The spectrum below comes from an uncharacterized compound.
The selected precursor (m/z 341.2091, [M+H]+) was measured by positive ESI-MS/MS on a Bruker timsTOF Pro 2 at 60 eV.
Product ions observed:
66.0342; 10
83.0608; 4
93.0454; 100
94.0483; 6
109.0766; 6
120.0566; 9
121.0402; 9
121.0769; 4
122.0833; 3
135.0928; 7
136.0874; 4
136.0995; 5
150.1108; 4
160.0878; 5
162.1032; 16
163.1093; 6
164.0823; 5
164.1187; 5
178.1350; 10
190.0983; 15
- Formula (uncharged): C18H24N6O
- Canonical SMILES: Cc1cnc(C(=O)N2CCN(c3cc(C)nc(C(C)C)n3)CC2)cn1
